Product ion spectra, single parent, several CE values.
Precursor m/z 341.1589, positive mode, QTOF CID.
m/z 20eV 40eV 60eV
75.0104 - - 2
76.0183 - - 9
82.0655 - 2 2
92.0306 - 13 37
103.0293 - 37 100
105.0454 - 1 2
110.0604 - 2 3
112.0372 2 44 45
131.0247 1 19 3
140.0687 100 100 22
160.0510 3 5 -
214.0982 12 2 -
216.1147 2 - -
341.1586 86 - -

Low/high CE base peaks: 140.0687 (C5H9F3N+) / 103.0293 (C6H3N2+).
Q: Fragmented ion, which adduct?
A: [M+H]+
Q: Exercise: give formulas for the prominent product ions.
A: 214.0982 C12H12N3O+, 140.0687 C5H9F3N+, 131.0247 C7H3N2O+, 112.0372 C3H5F3N+, 103.0293 C6H3N2+, 92.0306 C3H4F2N+
Q: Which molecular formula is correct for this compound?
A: C16H19F3N4O
Q: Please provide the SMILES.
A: CCN(CC1CCN(C(=O)c2ccc(C#N)cn2)C1)CC(F)(F)F
